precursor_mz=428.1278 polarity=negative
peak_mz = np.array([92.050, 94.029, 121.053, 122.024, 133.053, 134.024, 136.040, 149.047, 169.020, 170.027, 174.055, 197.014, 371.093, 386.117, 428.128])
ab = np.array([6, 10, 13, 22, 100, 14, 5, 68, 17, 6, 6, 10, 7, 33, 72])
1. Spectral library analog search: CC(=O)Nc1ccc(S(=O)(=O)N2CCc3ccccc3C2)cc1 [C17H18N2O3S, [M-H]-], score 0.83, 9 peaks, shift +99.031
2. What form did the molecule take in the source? [M-H]-
3. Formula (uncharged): C21H23N3O5S
4. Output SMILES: COc1ccc2c(c1)C1(CCN(S(=O)(=O)c3ccc(NC(C)=O)cc3)C1)C(=O)N2C
5. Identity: N-[4-({5-METHOXY-1-METHYL-2-OXO-1,2-DIHYDROSPIRO[INDOLE-3,3'-PYRROLIDIN]-1'-YL}SULFONYL)PHENYL]ACETAMIDE
6. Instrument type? Orbitrap ID-X
7. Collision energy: merged NCE 20/45/60
